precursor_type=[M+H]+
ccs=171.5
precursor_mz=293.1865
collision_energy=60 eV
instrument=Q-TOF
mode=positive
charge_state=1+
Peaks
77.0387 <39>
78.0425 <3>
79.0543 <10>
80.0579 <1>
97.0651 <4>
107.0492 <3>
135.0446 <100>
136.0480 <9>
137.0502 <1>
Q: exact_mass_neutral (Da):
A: 292.1787
Q: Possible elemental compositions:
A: C9H24N8OS (-0.5 ppm), C16H24N2O3 (+1.8 ppm), C14H26F2N2S (+2.6 ppm), C10H25N6O2P (+5.3 ppm); 13 CHNOPSFCl formulas within 10 ppm
Q: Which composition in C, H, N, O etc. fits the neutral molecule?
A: C16H24N2O3
Q: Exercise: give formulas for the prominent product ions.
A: 135.0446 C8H7O2+; 107.0492 C7H7O+; 97.0651 C6H9O+; 79.0543 C6H7+; 77.0387 C6H5+
Q: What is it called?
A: N-{[4-(dimethylamino)oxan-4-yl]methyl}-4H,5H,6H-cyclopenta[c]furan-1-carboxamide
Q: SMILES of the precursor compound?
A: C1CCc2coc(C(=O)NCC3(N(C)C)CCOCC3)c21
